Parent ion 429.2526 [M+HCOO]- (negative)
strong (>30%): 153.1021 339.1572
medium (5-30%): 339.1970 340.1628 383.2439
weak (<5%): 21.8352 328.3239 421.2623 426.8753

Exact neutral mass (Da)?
384.2525
Candidate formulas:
C11H32N10O5 (-3.4 ppm), C22H32N4O2 (+4.9 ppm), C12H36N10S2 (-5.7 ppm), C12H30F2N10O2 (+5.9 ppm); 34 CHNOPSFCl formulas within 10 ppm
What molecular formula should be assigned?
C22H32N4O2
Candidate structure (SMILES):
CCC(CNC(=O)N1CC(=O)NC2CCCCC21)N1CCc2ccccc2C1
Which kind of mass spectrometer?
Bruker timsTOF Pro 2
Energy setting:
40 eV
CCS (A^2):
204.0
